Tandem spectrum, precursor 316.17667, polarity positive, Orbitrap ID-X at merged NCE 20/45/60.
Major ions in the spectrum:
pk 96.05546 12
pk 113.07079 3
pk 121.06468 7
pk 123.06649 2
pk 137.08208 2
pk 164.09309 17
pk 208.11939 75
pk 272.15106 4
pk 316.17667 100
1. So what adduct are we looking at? [M+H]+
2. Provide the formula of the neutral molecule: C16H21N5O2
3. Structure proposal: COc1ccc(Cc2c(N)nc(N3CCOCC3)nc2N)cc1
4. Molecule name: 6-amino-5-(4-methoxybenzyl)-2-(4-morpholinyl)-4-pyrimidinylamine
